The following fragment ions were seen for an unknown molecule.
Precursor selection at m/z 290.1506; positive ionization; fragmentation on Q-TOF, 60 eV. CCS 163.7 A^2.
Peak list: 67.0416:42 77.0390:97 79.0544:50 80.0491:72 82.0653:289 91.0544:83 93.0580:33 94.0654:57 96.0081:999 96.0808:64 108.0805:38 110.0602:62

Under [M+H]+, neutral M equals 290.1506 - 1.0073 = 289.1433 Da.
Even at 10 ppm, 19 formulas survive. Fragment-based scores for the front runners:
C8H19N9OS 0.0 ppm, 100%
C12H20FN3O4 -1.6 ppm, 100%
C15H19N3O3 +2.4 ppm, 100%
Equal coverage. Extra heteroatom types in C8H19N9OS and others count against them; C15H19N3O3 stands (+2.4 ppm, RDBE 8).
With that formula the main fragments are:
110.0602 C6H8NO+, loss of C9H12N2O2
96.0808 C6H10N+, loss of C9H10N2O3
96.0081 C4H2NO2+, loss of C11H18N2O
94.0654 C6H8N+, loss of C9H12N2O3
91.0544 C7H7+, loss of C8H13N3O3
82.0653 C5H8N+, loss of C10H12N2O3
80.0491 C5H6N+, loss of C10H14N2O3
79.0544 C6H7+, loss of C9H13N3O3
77.0390 C6H5+, loss of C9H15N3O3
Fragment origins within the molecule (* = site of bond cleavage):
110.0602 *CCC(=O)N(*)C1CC1
96.0081 *C(=O)c1ccon1
Result: 1-cyclopropyl-6-(1,2-oxazole-3-carbonyl)-decahydro-1,6-naphthyridin-2-one | C15H19N3O3 | O=C(c1ccon1)N1CCC2C(CCC(=O)N2C2CC2)C1
